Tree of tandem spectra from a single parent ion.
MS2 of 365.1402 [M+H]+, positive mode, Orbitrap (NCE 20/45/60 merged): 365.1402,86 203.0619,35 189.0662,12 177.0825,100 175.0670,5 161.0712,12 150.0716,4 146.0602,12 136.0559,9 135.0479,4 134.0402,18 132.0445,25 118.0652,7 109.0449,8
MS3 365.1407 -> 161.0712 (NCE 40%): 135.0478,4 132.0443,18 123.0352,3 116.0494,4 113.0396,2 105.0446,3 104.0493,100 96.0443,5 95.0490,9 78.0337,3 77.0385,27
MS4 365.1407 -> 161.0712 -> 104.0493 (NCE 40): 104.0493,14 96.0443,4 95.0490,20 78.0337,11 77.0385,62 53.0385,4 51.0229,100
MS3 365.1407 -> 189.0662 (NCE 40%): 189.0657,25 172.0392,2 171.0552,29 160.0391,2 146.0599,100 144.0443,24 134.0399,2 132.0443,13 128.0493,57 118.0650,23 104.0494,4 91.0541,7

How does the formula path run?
C20H18FN4O2+ -(C11H9FN2O)-> C9H9N2O+ -(C2H3NO)-> C7H6N+
C20H18FN4O2+ -(C10H9FN2)-> C10H9N2O2+
Give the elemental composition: C20H17FN4O2
Structure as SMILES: Cn1nc(-c2ccc(F)cc2)cc1C(=O)Nc1ccc2c(c1)C(=O)NCC2
